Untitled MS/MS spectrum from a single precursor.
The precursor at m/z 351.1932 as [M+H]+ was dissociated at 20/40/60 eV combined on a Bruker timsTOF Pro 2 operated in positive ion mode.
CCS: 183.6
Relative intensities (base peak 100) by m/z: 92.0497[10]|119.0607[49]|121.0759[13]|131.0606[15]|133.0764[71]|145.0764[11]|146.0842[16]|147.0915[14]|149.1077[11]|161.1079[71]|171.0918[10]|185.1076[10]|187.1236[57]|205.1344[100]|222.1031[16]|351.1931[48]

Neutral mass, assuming [M+H]+: 351.1932 - 1.0073 = 350.1859 Da.
Mass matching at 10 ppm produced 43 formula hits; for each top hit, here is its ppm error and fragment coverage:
C19H22N6O +1.2 ppm, 100%
C16H23FN6O2 -2.1 ppm, 97%
C18H26N2O5 +5.0 ppm, 97%
The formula C19H22N6O best accounts for the observed fragments, at +1.2 ppm and RDBE 12.
Observed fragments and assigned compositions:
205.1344 C12H17N2O+, loss of C7H6N4
187.1236 C12H15N2+, loss of C7H8N4O
161.1079 C10H13N2+, loss of C9H10N4O
147.0915 C9H11N2+, loss of C10H12N4O
146.0842 C9H10N2+, loss of C10H13N4O
133.0764 C8H9N2+, loss of C11H14N4O
131.0606 C8H7N2+, loss of C11H16N4O
121.0759 C7H9N2+, loss of C12H14N4O
119.0607 C7H7N2+, loss of C12H16N4O
With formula C19H22N6O, the structure that explains the spectrum is OC1CCN(c2ccccc2NCc2nnnn2-c2ccccc2)CC1.
